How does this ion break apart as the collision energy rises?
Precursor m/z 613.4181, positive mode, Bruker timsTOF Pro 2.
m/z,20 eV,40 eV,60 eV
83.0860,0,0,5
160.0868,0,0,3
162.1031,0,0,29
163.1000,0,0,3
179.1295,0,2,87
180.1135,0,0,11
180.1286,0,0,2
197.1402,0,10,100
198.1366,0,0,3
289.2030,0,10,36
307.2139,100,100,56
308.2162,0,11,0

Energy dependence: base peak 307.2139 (C16H27N4O2+) at low CE -> 197.1402 (C9H17N4O+) at high CE.
Adduct	[2M+H]+
Fragments	307.2139 C16H27N4O2+, 289.2030 C16H25N4O+, 197.1402 C9H17N4O+, 180.1135 C9H14N3O+, 179.1295 C9H15N4+, 162.1031 C9H12N3+
Formula	C16H26N4O2
Smiles	Cn1cnnc1C1CC(O)C(CNC(=O)C2CCCCC2)C1
Name	N-{[(1R,2R,4S)-2-hydroxy-4-(4-methyl-4H-1,2,4-triazol-3-yl)cyclopentyl]methyl}cyclohexanecarboxamide
